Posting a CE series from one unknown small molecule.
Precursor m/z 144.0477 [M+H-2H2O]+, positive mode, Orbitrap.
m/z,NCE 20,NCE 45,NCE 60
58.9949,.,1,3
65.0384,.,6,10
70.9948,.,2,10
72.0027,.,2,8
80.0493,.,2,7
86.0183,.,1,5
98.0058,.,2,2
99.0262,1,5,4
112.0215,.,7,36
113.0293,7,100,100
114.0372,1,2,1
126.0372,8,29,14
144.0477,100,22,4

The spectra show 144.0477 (C6H10NOS+) as the strongest signal at low energy, with 113.0293 (C5H7NS+) taking its place at high energy.
Anyone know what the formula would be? C6H13NO3S
Proposed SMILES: NC(CSCCCO)C(=O)O
What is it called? Fudosteine
